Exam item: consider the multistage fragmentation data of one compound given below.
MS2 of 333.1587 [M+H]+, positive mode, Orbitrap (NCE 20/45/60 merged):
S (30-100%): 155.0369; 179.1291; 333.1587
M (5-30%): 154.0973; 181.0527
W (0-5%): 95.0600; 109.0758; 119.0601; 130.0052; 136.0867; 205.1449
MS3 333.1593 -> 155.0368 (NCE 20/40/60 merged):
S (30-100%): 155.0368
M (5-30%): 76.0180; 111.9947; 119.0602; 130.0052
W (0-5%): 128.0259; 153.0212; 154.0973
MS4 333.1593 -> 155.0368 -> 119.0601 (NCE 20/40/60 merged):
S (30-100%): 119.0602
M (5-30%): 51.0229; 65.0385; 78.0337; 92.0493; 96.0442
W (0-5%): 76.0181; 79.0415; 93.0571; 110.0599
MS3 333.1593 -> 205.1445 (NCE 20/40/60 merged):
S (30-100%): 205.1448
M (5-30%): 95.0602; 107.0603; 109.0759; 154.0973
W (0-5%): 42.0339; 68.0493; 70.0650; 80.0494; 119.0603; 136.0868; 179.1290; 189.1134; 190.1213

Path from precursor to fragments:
C16H22ClN6+ -(C9H14N4)-> C7H8ClN2+ -(ClH)-> C7H7N2+
C16H22ClN6+ -(C5H5ClN2)-> C11H17N4+
Formula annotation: C16H21ClN6
Assigned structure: Cc1cc(N(C)C)nc(N2CCN(c3ccc(Cl)cn3)CC2)n1
